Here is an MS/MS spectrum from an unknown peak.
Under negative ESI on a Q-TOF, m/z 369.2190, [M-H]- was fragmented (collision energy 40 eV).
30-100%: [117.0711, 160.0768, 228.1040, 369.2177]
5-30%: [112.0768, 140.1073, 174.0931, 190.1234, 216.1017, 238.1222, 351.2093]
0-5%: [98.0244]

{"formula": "C22H30N2O3", "smiles": "C=CC(C)(C)C(=O)N1CCC(O)(CNC(=O)c2cccc3c2CCC3)CC1"}
